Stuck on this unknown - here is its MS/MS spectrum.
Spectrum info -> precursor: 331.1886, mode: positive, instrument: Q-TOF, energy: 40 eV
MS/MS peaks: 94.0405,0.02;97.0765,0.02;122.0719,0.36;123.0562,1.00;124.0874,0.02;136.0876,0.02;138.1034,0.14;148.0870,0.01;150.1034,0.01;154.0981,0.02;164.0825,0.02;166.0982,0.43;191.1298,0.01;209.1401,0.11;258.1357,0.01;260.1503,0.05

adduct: [M+H]+
formula: C16H22N6O2
smiles: CCc1cc(C(=O)N2CCOC(c3ccnc(N(C)C)n3)C2)[nH]n1
name: 4-[4-(3-ethyl-1H-pyrazole-5-carbonyl)morpholin-2-yl]-N,N-dimethylpyrimidin-2-amine
